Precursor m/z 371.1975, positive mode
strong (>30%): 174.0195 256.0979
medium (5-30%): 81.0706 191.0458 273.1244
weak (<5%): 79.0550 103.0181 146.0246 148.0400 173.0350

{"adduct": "[M+H]+", "neutral_mass": "370.1893", "candidate_formulas": "C24H25F3 (-1.7 ppm), C21H26N2O4 (+2.6 ppm), C15H27N6O3P (+5.4 ppm); 59 CHNOPSFCl formulas within 10 ppm", "formula": "C21H26N2O4", "name": "2-cyclohexyl-1,3-dioxo-N-[2-(oxolan-2-yl)ethyl]-2,3-dihydro-1H-isoindole-5-carboxamide", "smiles": "C(CNC(=O)c1ccc2c(c1)C(=O)N(C1CCCCC1)C2=O)C1CCCO1", "instrument": "Bruker timsTOF Pro 2", "collision_energy": "40 eV", "ccs": "199.8"}
